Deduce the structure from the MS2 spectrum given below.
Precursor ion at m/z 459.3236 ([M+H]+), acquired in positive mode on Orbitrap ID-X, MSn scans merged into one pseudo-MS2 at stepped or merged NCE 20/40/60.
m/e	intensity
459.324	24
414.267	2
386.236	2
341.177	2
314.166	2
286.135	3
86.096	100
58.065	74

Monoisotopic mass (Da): 458.3158
Molecular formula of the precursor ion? C28H39N6+
Annotate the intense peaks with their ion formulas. 286.135 C19H16N3+; 86.096 C5H12N+; 58.065 C3H8N+
What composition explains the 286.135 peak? C19H16N3+
Determine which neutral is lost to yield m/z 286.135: C9H23N3
Telltale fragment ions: 58.065 = dimethyliminium
Based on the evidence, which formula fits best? C28H38N6
RDBE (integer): 13
Structural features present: tertiary amine; benzene ring; pyridine
Structural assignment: Cc1cc(NCCCN(C)C)c2ccc3c(ccc4c(NCCCN(C)C)cc(C)nc43)c2n1
